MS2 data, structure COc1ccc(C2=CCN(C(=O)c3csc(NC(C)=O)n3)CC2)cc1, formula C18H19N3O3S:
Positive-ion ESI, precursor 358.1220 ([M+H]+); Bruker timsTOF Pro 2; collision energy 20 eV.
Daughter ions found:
**TALL (> 30 %)** 173.0965
**MEDIUM (5–30 %)** 169.0070, 198.0336
**SHORT (≤ 5 %)** 158.0728
